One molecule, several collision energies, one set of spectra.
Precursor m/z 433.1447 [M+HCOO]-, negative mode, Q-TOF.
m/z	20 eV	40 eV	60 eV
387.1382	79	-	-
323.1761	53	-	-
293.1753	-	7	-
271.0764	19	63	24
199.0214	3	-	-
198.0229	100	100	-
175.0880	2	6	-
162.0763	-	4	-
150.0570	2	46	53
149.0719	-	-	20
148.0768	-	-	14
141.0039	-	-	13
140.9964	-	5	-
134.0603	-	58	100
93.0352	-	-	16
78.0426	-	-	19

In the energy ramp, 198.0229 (C8H8NO3S-) starts as the base peak and 134.0603 (C8H8NO-) ends as it.
What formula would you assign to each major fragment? 387.1382 C20H23N2O4S-, 198.0229 C8H8NO3S-, 134.0603 C8H8NO-. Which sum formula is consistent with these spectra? C20H24N2O4S. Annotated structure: CNC(=O)c1ccc(S(=O)(=O)N(CCCO)C2CCc3ccccc32)cc1. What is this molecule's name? 4-[(2,3-dihydro-1H-inden-1-yl)(3-hydroxypropyl)sulfamoyl]-N-methylbenzamide.
